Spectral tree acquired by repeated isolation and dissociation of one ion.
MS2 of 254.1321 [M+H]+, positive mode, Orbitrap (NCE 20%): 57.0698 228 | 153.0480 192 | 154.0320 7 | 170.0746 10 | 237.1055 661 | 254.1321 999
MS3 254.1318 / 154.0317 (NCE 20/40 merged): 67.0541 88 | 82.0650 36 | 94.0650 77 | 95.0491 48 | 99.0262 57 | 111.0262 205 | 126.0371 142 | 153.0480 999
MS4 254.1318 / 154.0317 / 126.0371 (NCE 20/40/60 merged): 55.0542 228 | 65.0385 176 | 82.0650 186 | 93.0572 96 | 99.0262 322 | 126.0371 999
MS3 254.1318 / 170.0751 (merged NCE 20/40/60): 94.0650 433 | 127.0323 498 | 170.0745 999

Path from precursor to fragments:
C12H20N3OS+, minus C5H8O gives C7H12N3S+
Candidate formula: C12H19N3OS
Putative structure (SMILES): CC(C)(C)C(=O)Nc1nc2c(s1)CC(N)CC2
Identify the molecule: N-[(6S)-6-amino-4,5,6,7-tetrahydro-1,3-benzothiazol-2-yl]-2,2-dimethylpropanamide
